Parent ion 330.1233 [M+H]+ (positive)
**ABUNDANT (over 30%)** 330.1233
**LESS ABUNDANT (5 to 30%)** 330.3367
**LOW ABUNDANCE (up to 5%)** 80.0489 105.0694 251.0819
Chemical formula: C20H15N3O2. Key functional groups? amide, benzene ring, pyridine. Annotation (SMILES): Cc1cccc(-c2nc3cc(NC(=O)c4ccccn4)ccc3o2)c1. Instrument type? Orbitrap ID-X. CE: NCE 20%.
